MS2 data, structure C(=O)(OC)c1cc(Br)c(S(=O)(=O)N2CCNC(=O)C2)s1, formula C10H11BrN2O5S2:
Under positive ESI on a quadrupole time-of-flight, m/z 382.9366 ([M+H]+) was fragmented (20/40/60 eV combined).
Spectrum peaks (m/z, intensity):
- 382.939 <13>
- 354.942 <100>
- 350.908 <9>
- 325.918 <3>
- 282.873 <25>
- 232.927 <9>
- 206.912 <15>
- 190.918 <15>
- 146.945 <21>
- 135.023 <52>
- 99.057 <4>
Ion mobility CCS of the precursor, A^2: 176.4
